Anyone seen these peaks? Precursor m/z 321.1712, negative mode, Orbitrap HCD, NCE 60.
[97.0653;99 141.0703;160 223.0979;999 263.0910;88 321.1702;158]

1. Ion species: [M-H]-
2. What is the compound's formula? C19H22N4O
3. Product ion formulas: 223.0979 C13H11N4-, 97.0653 C6H9O-
4. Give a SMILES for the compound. Cc1c(-c2cccc(NC(=O)CC(C)(C)C)c2)nc2ncccn12
